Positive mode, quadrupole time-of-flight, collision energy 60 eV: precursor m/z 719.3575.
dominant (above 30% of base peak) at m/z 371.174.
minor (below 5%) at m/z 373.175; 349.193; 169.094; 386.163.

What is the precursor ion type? [2M+Na]+. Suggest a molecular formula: C22H24N2O2. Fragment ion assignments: 371.174 C22H24N2NaO2+. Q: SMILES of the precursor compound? Cc1noc(C)c1CCC(=O)NC(Cc1ccccc1)c1ccccc1.
